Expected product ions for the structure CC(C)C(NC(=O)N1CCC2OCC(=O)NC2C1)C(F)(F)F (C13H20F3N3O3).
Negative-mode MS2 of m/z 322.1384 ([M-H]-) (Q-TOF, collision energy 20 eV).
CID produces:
faint, ≤ 5 %: m/z 166.049 [C6H7F3NO-]
moderate, 5–30 %: m/z 252.135 [C12H18N3O3-] 282.126 [C13H17FN3O3-] 302.132 [C13H18F2N3O3-]
intense, > 30 %: m/z 155.083 [C7H11N2O2-] 322.139 [C13H19F3N3O3-]
